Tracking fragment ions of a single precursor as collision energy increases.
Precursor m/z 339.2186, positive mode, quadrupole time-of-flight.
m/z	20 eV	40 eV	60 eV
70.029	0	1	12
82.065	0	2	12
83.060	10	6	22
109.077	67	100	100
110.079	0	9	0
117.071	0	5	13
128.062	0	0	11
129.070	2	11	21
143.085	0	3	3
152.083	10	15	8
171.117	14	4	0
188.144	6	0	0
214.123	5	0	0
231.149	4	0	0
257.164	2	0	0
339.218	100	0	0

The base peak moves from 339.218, C20H27N4O+, at the lowest energy to 109.077, C6H9N2+, at the highest.
adduct	[M+H]+
formula	C20H26N4O
smiles	CC(NC(=O)NCC1CC12CCCc1ccccc12)c1cnn(C)c1
